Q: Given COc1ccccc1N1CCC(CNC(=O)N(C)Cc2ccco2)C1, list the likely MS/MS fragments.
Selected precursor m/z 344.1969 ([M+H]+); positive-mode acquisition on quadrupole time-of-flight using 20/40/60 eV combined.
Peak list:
data = [(81.0338, 15, "C5H5O+"), (120.0453, 4, "C7H6NO+"), (121.0530, 5, "C7H7NO+"), (134.0609, 3, "C8H8NO+"), (136.0764, 8, "C8H10NO+"), (162.0921, 3, "C10H12NO+"), (172.0763, 2, "C11H10NO+"), (174.0916, 3, "C11H12NO+"), (188.1075, 10, "C12H14NO+"), (190.1224, 4, "C12H16NO+"), (233.1290, 100, "C13H17N2O2+"), (344.1974, 9, "C19H26N3O3+")]
Collision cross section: 178.2
